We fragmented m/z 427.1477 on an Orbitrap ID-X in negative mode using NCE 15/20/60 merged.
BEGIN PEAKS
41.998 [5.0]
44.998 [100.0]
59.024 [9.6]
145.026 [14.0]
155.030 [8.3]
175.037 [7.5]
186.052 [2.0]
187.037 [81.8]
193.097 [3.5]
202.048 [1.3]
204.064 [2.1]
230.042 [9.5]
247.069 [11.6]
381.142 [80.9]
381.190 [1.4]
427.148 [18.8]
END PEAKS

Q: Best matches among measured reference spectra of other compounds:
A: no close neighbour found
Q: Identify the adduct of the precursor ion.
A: [M+HCOO]-
Q: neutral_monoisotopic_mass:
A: 382.1504
Q: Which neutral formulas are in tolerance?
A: C17H32ClO3PS (-0.9 ppm), C16H26Cl2F2N4 (-2.0 ppm), C19H21F3N2O3 (-2.4 ppm); 58 CHNOPSFCl formulas within 5 ppm
Q: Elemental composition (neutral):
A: C19H21F3N2O3
Q: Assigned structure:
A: COc1ccc(CCNC(=O)NCC(O)c2ccc(C(F)(F)F)cc2)cc1
